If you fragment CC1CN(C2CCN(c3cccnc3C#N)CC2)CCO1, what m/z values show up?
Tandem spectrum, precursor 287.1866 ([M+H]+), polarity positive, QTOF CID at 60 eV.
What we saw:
tall (above 30% of base peak) at m/z 105.0454 [C6H5N2+]; 170.0720 [C10H8N3+]; 103.0297 [C6H3N2+]; 168.0690 [C11H8N2+]; 78.0349 [C5H4N+]; 169.0763 [C11H9N2+]; 131.0621 [C8H7N2+]; 132.0563 [C7H6N3+]; 130.0410 [C7H4N3+].
medium (5-30%) at m/z 158.0750; 184.0874 [C11H10N3+]; 115.0549; 80.0505 [C5H6N+]; 144.0686 [C9H8N2+]; 76.0192 [C5H2N+].
Collision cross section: 163.0
